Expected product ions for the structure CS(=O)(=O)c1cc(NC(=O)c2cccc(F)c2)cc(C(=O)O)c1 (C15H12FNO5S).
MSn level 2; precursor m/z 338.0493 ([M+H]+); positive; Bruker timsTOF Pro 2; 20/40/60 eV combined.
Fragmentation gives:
strong: [338.0500,320.0394,123.0244,95.0294]
medium: [212.0510,75.0229]
weak: [242.0115,74.0154]
CCS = 184.8
